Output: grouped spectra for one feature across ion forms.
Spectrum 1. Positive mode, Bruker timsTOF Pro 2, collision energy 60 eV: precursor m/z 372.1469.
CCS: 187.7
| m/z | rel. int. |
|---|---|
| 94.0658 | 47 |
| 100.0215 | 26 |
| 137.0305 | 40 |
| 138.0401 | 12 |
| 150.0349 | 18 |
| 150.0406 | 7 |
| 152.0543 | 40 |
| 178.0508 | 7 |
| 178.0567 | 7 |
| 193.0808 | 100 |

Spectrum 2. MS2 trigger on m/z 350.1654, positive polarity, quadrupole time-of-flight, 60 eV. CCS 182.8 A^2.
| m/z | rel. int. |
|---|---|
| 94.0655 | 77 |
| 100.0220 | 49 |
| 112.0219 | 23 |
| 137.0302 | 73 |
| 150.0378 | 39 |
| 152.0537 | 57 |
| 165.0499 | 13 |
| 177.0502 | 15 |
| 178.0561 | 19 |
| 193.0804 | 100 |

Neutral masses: 349.1577 from 372.1469 as [M+Na]+, 349.1581 from 350.1654 as [M+H]+.
formula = C16H23N5O2S
fragments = from the [M+Na]+ precursor, 193.0808 C10H13N2S+, 150.0349 C6H9NNaS+, 100.0215 C4H6NS+, 94.0658 C6H8N+
smiles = CCc1noc(C(C)N2CCC(NC(C)=O)(c3nc(C)cs3)C2)n1
